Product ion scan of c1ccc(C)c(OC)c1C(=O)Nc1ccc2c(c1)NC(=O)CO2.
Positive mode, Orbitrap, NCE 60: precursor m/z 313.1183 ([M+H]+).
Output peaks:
65.0382 = 3 (C5H5+); 91.0538 = 78 (C7H7+); 93.0694 = 8 (C7H9+); 106.0409 = 7 (C7H6O+); 109.0644 = 7 (C7H9O+); 114.0909 = 4; 119.0487 = 7 (C8H7O+); 119.0599 = 3 (C7H7N2+); 121.0644 = 4 (C8H9O+); 134.0358 = 8 (C8H6O2+); 149.0592 = 100 (C9H9O2+); 152.0464 = 7
